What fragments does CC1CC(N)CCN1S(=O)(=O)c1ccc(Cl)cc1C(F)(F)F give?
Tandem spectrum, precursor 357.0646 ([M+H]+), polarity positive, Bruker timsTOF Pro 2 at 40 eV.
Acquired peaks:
# BIG PEAKS, >30%
178.9877 [C7H3ClF3+], 242.9493 [C7H3ClF3O2S+], 245.9793 [C9H6ClFNO2S+], 251.9702 [C8H5ClF2NO2S+]
# MID-SIZE PEAKS, 5-30%
81.0719 [C6H9+], 82.0663 [C5H8N+], 96.0820 [C6H10N+], 97.0897 [C6H11N+], 169.0097, 175.9846, 199.9574 [C7H3ClNO2S+], 219.9635 [C7H4ClFNO2S+], 265.9857 [C9H7ClF2NO2S+], 271.9779 [C8H6ClF3NO2S+], 285.9918 [C9H8ClF3NO2S+], 340.0384 [C13H14ClF3NO2S+]
# SMALL PEAKS, <5%
134.0403, 151.9900, 204.9521 [C7H3ClFO2S+], 320.0347 [C13H13ClF2NO2S+]
